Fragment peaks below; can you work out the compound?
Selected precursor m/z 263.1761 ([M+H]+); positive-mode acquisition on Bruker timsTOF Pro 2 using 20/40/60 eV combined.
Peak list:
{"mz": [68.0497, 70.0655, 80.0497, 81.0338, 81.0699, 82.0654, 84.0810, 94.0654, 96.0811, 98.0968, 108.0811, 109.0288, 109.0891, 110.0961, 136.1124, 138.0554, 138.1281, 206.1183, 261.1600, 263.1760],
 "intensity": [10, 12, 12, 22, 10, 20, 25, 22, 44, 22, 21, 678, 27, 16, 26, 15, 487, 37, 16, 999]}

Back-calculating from [M+H]+, 263.1761 - 1.0073 yields a neutral mass of 262.1688 Da.
Formula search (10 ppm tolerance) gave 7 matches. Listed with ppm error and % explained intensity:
C8H22N8S 0.0 ppm, 15%
C12H23FN2O3 -1.7 ppm, 43%
C15H22N2O2 +2.7 ppm, 98%
C10H23ClN6 +5.9 ppm, 44%
C8H19FN8O +8.5 ppm, 18%
Looks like C15H22N2O2 is the answer: fragments fit, +2.7 ppm, RDBE 6.
Fragment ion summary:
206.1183 C12H16NO2+, loss of C3H7N
138.1281 C9H16N+, loss of C6H7NO2
109.0288 C6H5O2+, loss of C9H18N2
96.0811 C6H10N+, loss of C9H13NO2
The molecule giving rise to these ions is Cc1ccoc1C(=O)NCC1CCN(C2CC2)CC1 (C15H22N2O2).
